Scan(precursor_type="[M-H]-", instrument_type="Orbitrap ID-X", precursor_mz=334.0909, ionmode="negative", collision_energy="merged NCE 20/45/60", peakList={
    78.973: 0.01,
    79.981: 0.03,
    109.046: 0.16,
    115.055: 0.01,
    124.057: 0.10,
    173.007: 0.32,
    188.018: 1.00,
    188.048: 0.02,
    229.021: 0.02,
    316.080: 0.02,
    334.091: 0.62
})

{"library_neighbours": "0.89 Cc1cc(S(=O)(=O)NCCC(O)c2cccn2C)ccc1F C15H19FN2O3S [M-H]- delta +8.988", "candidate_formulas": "C12H19ClFN5OS (-0.3 ppm), C10H22ClNO9 (-0.4 ppm), C17H18FNO3S (-2.9 ppm); 36 CHNOPSFCl formulas within 5 ppm", "formula": "C17H18FNO3S", "rdbe": "9", "smiles": "OC1(CNS(=O)(=O)c2ccc(F)cc2C)Cc2ccccc2C1"}
